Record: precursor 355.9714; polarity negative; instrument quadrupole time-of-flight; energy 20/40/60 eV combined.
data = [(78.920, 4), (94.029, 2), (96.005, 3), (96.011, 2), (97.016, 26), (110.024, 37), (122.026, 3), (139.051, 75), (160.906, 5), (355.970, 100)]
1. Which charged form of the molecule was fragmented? [M-H]-
2. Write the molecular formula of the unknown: C12H12BrN3O3S
3. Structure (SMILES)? C1C2C(=O)NC(=O)C2CN1C(=O)NCc1sccc1Br
